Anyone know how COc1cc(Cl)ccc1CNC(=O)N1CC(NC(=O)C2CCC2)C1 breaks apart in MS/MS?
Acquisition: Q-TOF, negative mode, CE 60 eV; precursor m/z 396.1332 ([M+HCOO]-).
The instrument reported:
233.087;5
153.104;10
124.077;100
98.062;31
97.067;7
96.046;24
80.050;2
